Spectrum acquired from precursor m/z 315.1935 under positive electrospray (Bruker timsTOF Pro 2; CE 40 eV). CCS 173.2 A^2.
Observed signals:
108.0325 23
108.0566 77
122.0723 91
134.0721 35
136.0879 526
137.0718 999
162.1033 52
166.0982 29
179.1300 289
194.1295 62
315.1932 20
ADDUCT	[M+H]+
NEUTRAL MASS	314.1855
PRECURSOR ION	C16H23N6O+
FORMULA	C16H22N6O
GROUPS	amide; aniline nitrogen; pyrazole
SMILES	c1(N2CCCN(C(=O)c3cc(CCC)n[nH]3)CC2)cccnn1
